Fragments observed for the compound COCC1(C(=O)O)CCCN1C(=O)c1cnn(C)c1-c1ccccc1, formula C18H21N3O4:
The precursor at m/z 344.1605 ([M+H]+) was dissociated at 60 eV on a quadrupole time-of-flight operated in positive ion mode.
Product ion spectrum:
x 185.0715, h 100, id C11H9N2O+; x 128.0585, h 12; x 116.0501, h 11; x 130.0657, h 8; x 142.0523, h 8, id C9H6N2+; x 103.0547, h 7; x 77.0395, h 6, id C6H5+; x 118.0657, h 6
Ion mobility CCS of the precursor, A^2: 176.5
